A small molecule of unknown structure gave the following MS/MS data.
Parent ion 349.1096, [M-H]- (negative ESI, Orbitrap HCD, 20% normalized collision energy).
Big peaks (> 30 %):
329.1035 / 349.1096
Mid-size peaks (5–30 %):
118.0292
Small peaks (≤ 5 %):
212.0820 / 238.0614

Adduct [M-H]- -> M = 349.1096 + 1.0073 = 350.1169 Da
Only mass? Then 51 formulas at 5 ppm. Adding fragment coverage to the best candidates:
C11H19FN6O4S -1.1 ppm, 100%
C9H13F3N10O2 -1.8 ppm, 100%
C19H15FN4O2 -2.9 ppm, 100%
C10H17F2N8O2P -3.3 ppm, 100%
In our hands C19H15FN4O2 and C9H13F3N10O2 covered the product ions equally; we went with C19H15FN4O2 (-2.9 ppm, RDBE 14).
So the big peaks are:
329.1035 C19H13N4O2-, loss of hydrogen fluoride (FH)
238.0614 C13H8N3O2-, loss of C6H6FN
212.0820 C12H10N3O-, loss of C7H4FNO
118.0292 C7H4NO-, loss of C12H10FN3O
Possible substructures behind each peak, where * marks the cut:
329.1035 *c1ccccc1NC(=O)Cn1ccc2ccc(-c3nnc(C)o3)cc21
238.0614 *C(=O)Cn1ccc2ccc(-c3nnc(C)o3)cc21
212.0820 *Cn1ccc2ccc(-c3nnc(C)o3)cc21
118.0292 *C(=O)Nc1ccccc1*
Confirmed: Cc1nnc(-c2ccc3ccn(CC(=O)Nc4ccccc4F)c3c2)o1 (C19H15FN4O2).
